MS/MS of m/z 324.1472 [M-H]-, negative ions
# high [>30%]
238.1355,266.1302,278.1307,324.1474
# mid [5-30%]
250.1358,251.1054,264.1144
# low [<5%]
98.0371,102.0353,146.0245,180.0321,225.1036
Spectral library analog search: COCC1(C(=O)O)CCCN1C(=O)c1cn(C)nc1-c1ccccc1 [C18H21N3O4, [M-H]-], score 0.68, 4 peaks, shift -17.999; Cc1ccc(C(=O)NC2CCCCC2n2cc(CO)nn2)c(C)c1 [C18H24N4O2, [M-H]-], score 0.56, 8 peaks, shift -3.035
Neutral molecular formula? C17H19N5O2
Which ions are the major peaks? 266.1302 C16H16N3O-; 264.1144 C16H14N3O-; 102.0353 C7H4N-; 98.0371 C3H4N3O-
Putative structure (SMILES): N#Cc1cccc(C(=O)NC2CCCCC2n2cc(CO)nn2)c1
MS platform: Bruker timsTOF Pro 2
Energy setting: 20 eV
CCS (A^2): 180.8
